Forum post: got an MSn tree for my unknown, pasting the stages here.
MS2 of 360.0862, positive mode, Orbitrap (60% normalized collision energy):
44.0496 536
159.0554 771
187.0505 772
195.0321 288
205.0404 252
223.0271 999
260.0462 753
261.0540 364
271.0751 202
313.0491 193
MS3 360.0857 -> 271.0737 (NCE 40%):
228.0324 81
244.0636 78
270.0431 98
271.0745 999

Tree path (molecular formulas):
C16H15ClN5O3+ -(C2H3NO3)-> C14H12ClN4+
- Adduct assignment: [M+H]+
- Formula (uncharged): C16H14ClN5O3
- Deduced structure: NC(=O)c1ccc(NC(=O)c2ccc(Cl)c(N3CCNC3=O)c2)cn1
